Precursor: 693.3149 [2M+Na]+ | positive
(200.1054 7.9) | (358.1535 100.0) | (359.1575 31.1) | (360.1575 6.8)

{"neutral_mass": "335.1634", "formula": "C20H21N3O2", "fragments": "358.1535 C20H21N3NaO2+; 200.1054 C11H15NNaO+", "name": "N-(1H-indol-5-yl)-2-(3-methoxyphenyl)pyrrolidine-1-carboxamide", "smiles": "COc1cccc(C2CCCN2C(=O)Nc2ccc3[nH]ccc3c2)c1", "instrument": "Bruker timsTOF Pro 2", "collision_energy": "60 eV", "ccs": "256.9"}
